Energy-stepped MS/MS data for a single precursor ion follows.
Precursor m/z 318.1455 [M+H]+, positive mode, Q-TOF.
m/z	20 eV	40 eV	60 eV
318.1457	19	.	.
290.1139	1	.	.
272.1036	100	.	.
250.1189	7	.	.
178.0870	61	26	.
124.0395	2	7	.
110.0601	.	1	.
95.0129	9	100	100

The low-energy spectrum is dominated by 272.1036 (C14H14N3O3+), the high-energy spectrum by 95.0129 (C5H3O2+).
Major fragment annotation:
272.1036 C14H14N3O3+; 178.0870 C10H12NO2+; 95.0129 C5H3O2+
Which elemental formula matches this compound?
C16H19N3O4
Structure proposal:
CCOC(=O)c1cnn(C2CCCN(C(=O)c3ccco3)C2)c1
